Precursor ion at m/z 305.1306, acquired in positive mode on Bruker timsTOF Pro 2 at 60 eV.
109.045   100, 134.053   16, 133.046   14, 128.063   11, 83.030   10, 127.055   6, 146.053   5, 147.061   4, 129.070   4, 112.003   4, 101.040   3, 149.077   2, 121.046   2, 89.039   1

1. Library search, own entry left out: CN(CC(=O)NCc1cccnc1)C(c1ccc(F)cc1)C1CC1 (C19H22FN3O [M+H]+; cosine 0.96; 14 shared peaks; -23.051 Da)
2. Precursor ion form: [M+H]+
3. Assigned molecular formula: C16H17FN2O3
4. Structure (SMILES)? C1(c2cccc(F)c2)CC(NC(=O)c2coc(OCC)n2)C1
